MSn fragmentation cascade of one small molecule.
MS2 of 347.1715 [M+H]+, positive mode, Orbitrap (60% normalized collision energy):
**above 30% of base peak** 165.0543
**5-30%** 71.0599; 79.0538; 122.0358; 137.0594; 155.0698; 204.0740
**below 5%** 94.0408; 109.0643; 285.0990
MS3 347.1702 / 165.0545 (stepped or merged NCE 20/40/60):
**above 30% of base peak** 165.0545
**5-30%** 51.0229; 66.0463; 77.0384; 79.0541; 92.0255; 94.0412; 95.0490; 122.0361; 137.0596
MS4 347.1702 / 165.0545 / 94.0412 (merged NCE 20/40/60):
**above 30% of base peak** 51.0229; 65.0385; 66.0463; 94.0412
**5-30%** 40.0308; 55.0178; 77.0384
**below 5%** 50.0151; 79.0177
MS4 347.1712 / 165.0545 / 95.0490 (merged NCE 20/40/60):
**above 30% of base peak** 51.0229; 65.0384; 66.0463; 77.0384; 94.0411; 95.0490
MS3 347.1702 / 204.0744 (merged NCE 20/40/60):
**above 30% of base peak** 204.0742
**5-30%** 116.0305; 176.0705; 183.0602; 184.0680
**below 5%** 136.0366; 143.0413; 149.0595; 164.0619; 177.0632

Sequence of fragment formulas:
C17H23N4O4+, minus C8H14N4O gives C9H9O3+, minus C3H3O2 gives C6H6O+
C17H23N4O4+, minus C8H14N4O gives C9H9O3+, minus C3H2O2 gives C6H7O+
formula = C17H22N4O4
smiles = CCOc1ncc(NC(=O)c2ccc(OC)c(OC)c2)c(N(C)C)n1
